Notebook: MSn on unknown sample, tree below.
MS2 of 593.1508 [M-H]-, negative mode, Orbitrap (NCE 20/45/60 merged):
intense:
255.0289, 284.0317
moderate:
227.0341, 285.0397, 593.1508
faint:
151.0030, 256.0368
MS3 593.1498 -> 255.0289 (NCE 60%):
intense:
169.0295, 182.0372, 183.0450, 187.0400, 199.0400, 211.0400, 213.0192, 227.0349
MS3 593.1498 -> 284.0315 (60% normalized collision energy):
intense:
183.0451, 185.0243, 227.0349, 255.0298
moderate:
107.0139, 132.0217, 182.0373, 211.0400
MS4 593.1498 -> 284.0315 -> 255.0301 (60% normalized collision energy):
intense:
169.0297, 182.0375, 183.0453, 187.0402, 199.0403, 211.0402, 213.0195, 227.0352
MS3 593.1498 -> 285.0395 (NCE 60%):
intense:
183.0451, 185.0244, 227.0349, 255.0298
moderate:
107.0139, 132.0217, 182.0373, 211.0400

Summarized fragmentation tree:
C27H29O15- -(C13H22O10)-> C14H7O5-
C27H29O15- -(C12H21O9)-> C15H8O6- -(CHO)-> C14H7O5-
C27H29O15- -(C12H20O9)-> C15H9O6-
{"formula": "C27H30O15", "class": "Flavonoid glycosides", "smiles": "CC1OC(OC2C(Oc3c(-c4ccc(O)cc4)oc4cc(O)cc(O)c4c3=O)OC(CO)C(O)C2O)C(O)C(O)C1O", "name": "Kaempferol-3-glucorhamnoside", "reported_from": "Ginkgo biloba, Clitoria ternatea and 10 more"}
